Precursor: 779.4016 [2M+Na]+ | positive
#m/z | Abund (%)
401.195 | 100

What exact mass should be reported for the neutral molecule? 378.2056
What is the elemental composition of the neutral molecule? C22H26N4O2
MS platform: Bruker timsTOF Pro 2
Energy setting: 40 eV
CCS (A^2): 280.4
